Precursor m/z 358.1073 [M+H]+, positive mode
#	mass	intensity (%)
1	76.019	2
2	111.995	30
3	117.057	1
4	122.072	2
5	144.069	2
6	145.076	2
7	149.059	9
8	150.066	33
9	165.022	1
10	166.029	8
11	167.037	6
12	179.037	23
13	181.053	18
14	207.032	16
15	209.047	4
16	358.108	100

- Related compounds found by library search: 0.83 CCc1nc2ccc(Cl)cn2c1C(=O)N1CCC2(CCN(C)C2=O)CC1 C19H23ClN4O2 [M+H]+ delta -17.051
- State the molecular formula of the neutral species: C17H16ClN5O2
- What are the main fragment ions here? 181.053 C9H10ClN2+; 179.037 C9H8ClN2+; 150.066 C7H8N3O+
- Name: 6-{6-chloro-2-ethylimidazo[1,2-a]pyridine-3-carbonyl}-2H,3H,5H,6H,7H,8H-pyrido[4,3-c]pyridazin-3-one
- SMILES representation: CCc1nc2ccc(Cl)cn2c1C(=O)N1CCc2n[nH]c(=O)cc2C1
- Instrument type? Bruker timsTOF Pro 2
- Energy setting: 20/40/60 eV combined
- CCS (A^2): 186.3
